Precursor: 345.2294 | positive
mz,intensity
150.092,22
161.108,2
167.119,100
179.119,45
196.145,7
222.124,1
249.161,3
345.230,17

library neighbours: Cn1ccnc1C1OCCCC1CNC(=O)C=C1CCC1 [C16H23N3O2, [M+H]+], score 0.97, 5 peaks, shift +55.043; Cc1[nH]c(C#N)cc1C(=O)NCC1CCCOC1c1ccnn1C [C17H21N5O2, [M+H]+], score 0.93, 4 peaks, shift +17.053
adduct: [M+H]+
formula: C19H28N4O2
smiles: CCn1nccc1C1OCCC1CNC(=O)c1cc(CC(C)C)c[nH]1
instrument: Bruker timsTOF Pro 2
collision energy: 20 eV
ccs: 189.0
